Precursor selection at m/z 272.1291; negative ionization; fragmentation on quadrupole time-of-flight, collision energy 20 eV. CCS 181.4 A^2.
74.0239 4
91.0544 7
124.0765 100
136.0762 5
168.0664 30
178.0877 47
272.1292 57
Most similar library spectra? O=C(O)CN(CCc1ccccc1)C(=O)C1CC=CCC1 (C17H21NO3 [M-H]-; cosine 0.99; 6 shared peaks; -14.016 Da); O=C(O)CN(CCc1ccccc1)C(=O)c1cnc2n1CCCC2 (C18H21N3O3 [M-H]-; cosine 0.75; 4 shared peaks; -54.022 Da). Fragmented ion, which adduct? [M-H]-. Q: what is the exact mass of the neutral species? 273.1365. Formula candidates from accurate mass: C16H19NO3 (-0.4 ppm), C11H20ClN5O (+2.7 ppm), C9H16FN7O2 (+5.2 ppm), C12H15N7O (+9.4 ppm); 15 CHNOPSFCl formulas within 10 ppm. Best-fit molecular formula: C16H19NO3. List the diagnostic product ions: 74.0239 = glycinate. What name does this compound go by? 2-[1-(cyclopent-3-en-1-yl)-N-(2-phenylethyl)formamido]acetic acid. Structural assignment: O=C(O)CN(CCc1ccccc1)C(=O)C1CC=CC1.
